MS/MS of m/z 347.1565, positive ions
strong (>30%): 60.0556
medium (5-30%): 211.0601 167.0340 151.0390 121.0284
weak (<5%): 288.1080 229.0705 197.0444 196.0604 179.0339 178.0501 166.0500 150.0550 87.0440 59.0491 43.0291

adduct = [M+H]+
formula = C13H22N4O7
fragments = 167.0340 C8H7O4+, 121.0284 C7H5O2+, 60.0556 CH6N3+
name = Laninamivir
smiles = COC(C(O)CO)C1OC(C(=O)O)=CC(N=C(N)N)C1NC(C)=O
instrument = Orbitrap ID-X
collision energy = NCE 30
